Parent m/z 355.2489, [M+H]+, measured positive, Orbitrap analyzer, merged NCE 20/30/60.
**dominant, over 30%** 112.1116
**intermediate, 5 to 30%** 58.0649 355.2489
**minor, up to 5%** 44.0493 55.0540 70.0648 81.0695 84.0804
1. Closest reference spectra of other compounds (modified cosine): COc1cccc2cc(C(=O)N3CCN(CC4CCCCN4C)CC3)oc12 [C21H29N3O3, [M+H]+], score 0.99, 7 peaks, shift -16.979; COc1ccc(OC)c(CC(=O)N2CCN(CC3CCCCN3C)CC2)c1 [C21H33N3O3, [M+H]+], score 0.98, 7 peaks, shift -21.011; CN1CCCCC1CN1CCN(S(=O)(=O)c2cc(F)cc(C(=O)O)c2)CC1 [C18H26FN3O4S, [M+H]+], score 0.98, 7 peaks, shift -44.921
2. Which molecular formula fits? C21H30N4O
3. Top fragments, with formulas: 112.1116 C7H14N+, 70.0648 C4H8N+, 58.0649 C3H8N+
4. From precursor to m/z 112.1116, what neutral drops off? C14H17N3O
5. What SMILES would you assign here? C1CN(C(=O)c2cc3cc(C)ccc3[nH]2)CCN1CC1CCCCN1C
